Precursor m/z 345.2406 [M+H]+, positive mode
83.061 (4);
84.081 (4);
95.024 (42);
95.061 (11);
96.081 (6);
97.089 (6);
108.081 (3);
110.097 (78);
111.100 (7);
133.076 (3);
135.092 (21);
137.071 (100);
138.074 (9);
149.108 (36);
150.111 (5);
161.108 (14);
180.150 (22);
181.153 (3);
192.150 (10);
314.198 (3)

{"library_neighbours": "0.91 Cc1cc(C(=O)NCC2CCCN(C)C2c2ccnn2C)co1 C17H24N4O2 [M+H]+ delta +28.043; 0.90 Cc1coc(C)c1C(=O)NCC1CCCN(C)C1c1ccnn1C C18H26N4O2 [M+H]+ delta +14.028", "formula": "C18H28N6O", "fragments": "180.150 C10H18N3+; 149.108 C9H13N2+; 137.071 C7H9N2O+; 110.097 C7H12N+; 95.024 C4H3N2O+", "rdbe": "8", "smiles": "CC(C)n1ccc(C(=O)NCC2CCCN(C)C2c2ccnn2C)n1", "instrument": "Bruker timsTOF Pro 2", "collision_energy": "40 eV", "ccs": "184.6"}
